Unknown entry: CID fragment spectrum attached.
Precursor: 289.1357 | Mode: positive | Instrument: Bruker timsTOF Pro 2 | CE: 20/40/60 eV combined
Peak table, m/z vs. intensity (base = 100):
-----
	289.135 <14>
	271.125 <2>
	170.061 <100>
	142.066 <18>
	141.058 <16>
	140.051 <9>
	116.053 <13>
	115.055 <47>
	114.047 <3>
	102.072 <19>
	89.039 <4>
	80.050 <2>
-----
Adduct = [M+H]+
Formula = C16H17FN2O2
Rdbe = 9
Smiles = N#CC1(c2ccc(C(=O)N3CC(F)CC3CO)cc2)CC1
